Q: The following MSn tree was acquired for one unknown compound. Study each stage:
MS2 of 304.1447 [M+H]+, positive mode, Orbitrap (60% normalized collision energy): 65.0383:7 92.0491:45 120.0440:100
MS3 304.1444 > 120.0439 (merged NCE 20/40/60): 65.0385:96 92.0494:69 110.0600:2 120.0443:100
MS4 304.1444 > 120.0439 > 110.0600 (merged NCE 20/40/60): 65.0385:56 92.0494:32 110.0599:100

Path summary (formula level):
C19H18N3O+ -(C12H12N2)-> C7H6NO+
{"formula": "C19H17N3O", "smiles": "c1cccc(N)c1C(=O)Nc1ccc(Nc2ccccc2)cc1"}
